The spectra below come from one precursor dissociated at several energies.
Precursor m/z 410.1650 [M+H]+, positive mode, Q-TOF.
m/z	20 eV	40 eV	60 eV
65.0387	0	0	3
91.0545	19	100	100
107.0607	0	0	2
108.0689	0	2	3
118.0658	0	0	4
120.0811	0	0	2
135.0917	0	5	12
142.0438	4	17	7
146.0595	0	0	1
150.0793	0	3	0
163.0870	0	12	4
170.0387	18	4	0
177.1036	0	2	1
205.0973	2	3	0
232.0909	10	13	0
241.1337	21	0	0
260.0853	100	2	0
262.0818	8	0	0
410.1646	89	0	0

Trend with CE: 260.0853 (C13H14N3OS+) dominant early, 91.0545 (C7H7+) dominant late.
Predicted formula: C21H23N5O2S. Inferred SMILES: CC(=O)Nc1ccc(NC(=O)C(C)Sc2nnc(C)n2Cc2ccccc2)cc1.
